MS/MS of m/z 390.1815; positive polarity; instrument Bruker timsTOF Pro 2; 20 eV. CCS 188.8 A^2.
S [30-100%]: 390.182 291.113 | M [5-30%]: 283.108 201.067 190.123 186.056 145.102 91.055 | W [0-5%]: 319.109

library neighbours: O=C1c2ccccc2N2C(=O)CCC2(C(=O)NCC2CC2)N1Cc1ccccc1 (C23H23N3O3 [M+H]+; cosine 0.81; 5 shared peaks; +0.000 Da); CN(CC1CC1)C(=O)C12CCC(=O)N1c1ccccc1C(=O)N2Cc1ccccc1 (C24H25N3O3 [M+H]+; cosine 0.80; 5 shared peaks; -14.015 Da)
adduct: [M+H]+
neutral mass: 389.1739
formula: C23H23N3O3
fragments: 291.113 C18H15N2O2+; 283.108 C16H15N2O3+; 201.067 C11H9N2O2+; 186.056 C11H8NO2+; 91.055 C7H7+
groups: amide; lactam; benzene ring
smiles: C=C(C)CNC(=O)C12CCC(=O)N1c1ccccc1C(=O)N2Cc1ccccc1
name: 4-benzyl-N-(2-methylprop-2-en-1-yl)-1,5-dioxo-1H,2H,3H,3aH,4H,5H-pyrrolo[1,2-a]quinazoline-3a-carboxamide
